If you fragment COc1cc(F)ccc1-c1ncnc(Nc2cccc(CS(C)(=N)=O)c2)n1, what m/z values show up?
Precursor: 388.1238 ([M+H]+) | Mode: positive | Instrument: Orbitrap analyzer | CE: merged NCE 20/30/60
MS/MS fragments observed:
131.061,0.194  132.069,0.838  133.076,0.422  145.076,0.386  152.051,0.244  159.080,0.166  309.115,0.959  310.123,1.000
